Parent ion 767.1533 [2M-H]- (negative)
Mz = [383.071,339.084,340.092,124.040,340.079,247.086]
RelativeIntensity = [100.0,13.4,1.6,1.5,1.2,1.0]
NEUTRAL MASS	384.0791
FORMULA	C16H17FN2O6S
NAME	4-[1-(2-fluorophenyl)-5-oxopyrrolidine-3-carbonyl]-1,1-dioxo-1lambda6-thiomorpholine-3-carboxylic acid
SMILES	O=C(O)C1CS(=O)(=O)CCN1C(=O)C1CC(=O)N(c2ccccc2F)C1
INSTRUMENT	Bruker timsTOF Pro 2
COLLISION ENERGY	20 eV
CCS	254.9
